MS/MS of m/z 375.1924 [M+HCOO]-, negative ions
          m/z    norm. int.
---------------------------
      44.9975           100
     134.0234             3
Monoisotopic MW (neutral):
330.1943
Formulas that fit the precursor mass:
C19H26N2O3 (-0.4 ppm), C16H30ClF3O (+1.4 ppm), C13H27N6O2P (+2.7 ppm), C16H27FN2O4 (-3.9 ppm), C12H23FN8O2 (+4.2 ppm); 15 CHNOPSFCl formulas within 5 ppm
Deduce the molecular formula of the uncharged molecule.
C19H26N2O3
Compound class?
Benzoxazolones
Structure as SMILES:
CC1CC(NC(=O)CCn2c(=O)oc3ccccc32)CC(C)(C)C1
Instrument:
Orbitrap ID-X
CE:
NCE 60
